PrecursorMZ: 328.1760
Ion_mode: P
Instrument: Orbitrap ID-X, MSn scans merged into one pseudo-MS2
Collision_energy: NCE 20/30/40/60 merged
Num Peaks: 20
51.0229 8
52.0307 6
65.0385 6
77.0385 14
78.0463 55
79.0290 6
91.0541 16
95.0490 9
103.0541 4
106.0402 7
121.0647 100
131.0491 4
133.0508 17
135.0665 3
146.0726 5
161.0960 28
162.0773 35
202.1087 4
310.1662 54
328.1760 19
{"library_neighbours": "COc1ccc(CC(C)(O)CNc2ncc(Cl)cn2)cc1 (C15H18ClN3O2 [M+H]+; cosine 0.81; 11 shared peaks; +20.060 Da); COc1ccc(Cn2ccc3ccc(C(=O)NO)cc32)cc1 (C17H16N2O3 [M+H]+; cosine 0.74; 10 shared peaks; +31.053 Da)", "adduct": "[M+H]+", "formula": "C17H21N5O2", "fragments": "310.1662 C17H20N5O+; 121.0647 C8H9O+; 78.0463 C6H6+", "neutral_losses": "H2O (water) to 310.1662", "smiles": "COc1ccc(CC(C)(O)CNc2ncnc3c2ncn3C)cc1"}
